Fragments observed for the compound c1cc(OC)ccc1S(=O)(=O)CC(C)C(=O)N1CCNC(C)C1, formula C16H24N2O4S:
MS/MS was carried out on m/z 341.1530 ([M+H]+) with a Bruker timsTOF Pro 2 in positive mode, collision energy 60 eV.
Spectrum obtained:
> 30 %:
155.0167
5–30 %:
77.0390 92.0259 107.0495 111.0444 111.9982 123.0449 127.0218 138.0143
≤ 5 %:
84.0031 95.0497 97.0109 99.0266 101.1077 122.9906
Collision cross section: 179.5
